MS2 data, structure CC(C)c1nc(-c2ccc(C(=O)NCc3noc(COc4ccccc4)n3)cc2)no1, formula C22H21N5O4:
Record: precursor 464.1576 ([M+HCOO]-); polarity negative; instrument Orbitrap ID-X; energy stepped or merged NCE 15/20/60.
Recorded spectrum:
- intermediate (5-30%): 93.0339 117.0452 418.1523
- dominant (>30%): 44.9977 175.0509
